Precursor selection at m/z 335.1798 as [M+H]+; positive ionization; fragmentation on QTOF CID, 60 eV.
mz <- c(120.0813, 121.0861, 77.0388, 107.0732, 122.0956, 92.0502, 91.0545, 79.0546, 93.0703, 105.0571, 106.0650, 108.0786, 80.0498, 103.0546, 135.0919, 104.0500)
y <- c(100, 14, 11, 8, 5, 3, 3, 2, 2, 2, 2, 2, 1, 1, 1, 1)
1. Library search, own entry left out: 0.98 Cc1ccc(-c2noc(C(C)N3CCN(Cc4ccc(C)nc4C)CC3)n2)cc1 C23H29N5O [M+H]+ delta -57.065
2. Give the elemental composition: C18H26N2O2S
3. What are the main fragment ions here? 122.0956 C8H12N+, 120.0813 C8H10N+, 107.0732 C7H9N+, 92.0502 C6H6N+, 77.0388 C6H5+
4. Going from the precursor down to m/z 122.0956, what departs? C10H15NO2S
5. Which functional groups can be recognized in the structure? sulfonamide; pyridine
6. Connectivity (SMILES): Cc1ccc(CN2C3CC4CCC3(CS2(=O)=O)C4(C)C)c(C)n1
